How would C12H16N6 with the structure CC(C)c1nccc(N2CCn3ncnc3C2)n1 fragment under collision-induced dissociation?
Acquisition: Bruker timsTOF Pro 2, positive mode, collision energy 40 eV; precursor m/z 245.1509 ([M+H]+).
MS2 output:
m/e          rel. int.    Ion
122.084      30           C7H10N2+
147.078      16           C8H9N3+
149.083      67
150.103      100          C8H12N3+
229.120      44           C11H13N6+
245.152      69           C12H17N6+
Collision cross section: 160.4
